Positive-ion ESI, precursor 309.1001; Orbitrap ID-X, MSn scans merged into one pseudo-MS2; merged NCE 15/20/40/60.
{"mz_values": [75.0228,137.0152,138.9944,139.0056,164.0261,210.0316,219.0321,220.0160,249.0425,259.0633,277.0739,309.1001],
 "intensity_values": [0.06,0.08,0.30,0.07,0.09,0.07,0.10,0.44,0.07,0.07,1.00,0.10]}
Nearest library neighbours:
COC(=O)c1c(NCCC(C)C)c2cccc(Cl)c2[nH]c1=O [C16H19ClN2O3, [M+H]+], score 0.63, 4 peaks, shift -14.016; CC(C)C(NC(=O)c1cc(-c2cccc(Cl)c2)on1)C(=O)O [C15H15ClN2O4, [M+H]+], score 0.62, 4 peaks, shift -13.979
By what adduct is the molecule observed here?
[M+H]+
Neutral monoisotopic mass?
308.0928
Possible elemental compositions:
C15H17ClN2O3 (+0.2 ppm), C16H12F4N2 (-2.7 ppm), C13H16N4O3S (-4.8 ppm), C9H17F4N2O3P (+5.0 ppm); 27 CHNOPSFCl formulas within 5 ppm
Top-ranked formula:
C15H17ClN2O3
What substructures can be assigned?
amide, methoxy, benzene ring, aryl chloride
SMILES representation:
COCCCNC(=O)Cc1cc(-c2ccc(Cl)cc2)on1
